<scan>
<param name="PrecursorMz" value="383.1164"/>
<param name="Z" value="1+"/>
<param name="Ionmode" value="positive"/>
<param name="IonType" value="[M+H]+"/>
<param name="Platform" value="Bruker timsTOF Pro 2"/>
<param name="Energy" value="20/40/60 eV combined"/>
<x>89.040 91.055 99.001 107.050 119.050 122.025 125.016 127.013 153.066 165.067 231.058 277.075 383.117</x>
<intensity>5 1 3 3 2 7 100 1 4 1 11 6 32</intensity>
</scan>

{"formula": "C21H19ClN2O3", "smiles": "CN(Cc1ccc(O)cc1)C(=O)c1ccc(=O)n(Cc2ccccc2Cl)c1"}
